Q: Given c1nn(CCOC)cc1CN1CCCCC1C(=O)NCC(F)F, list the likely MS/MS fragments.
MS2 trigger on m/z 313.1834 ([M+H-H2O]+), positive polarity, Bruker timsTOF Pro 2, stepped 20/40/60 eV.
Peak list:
major (> 30 %) | 206.130 [C11H16N3O+], 313.185 [C15H23F2N4O+], 124.051
moderate (5–30 %) | 83.086 [C6H11+]
minor (≤ 5 %) | 231.106 [C9H13F2N4O+], 108.063 [C4H8F2N+]
Collision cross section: 179.2
